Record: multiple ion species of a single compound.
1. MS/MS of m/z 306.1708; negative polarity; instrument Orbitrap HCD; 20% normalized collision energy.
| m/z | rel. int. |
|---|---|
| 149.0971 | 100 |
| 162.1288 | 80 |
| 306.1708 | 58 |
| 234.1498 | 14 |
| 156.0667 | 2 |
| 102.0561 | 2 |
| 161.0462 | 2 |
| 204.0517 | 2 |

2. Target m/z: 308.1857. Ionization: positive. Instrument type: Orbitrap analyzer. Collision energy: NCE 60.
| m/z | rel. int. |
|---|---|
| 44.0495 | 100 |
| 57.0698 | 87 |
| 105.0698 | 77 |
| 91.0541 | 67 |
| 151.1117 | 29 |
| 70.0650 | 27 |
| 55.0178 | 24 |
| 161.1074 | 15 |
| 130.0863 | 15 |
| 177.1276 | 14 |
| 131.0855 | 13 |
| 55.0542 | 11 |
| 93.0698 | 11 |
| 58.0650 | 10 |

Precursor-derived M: 307.1781 from 306.1708 as [M-H]-; 307.1784 from 308.1857 as [M+H]+.
FORMULA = C17H25NO4
FRAGMENTS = from the [M-H]- precursor, 234.1498 C14H20NO2-; 162.1288 C11H16N-; 149.0971 C10H13O-
SMILES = c1(C(C)(C)C)cccc(OC(C)C(=O)N(C)CCC(=O)O)c1
